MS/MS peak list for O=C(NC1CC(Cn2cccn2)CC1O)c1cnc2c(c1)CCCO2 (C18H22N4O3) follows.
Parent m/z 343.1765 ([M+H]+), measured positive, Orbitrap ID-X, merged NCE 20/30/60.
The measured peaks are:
high [>30%] at m/z 162.0548 [C9H8NO2+],79.0540 [C6H7+],69.0446 [C3H5N2+].
mid [5-30%] at m/z 325.1656 [C18H21N4O2+],147.0916 [C9H11N2+],343.1760 [C18H23N4O3+],179.0816 [C9H11N2O2+],152.0702.
